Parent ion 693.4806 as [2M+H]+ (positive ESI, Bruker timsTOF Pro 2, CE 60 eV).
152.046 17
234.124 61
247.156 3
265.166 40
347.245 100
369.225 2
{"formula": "C19H30N4O2", "fragments": "347.245 C19H31N4O2+; 265.166 C13H21N4O2+; 247.156 C13H19N4O+; 234.124 C12H16N3O2+; 152.046 C6H6N3O2+", "smiles": "CC1CCN(C(=O)c2cnn(CC(=O)NC3CCCCC3)c2)C(C)C1"}
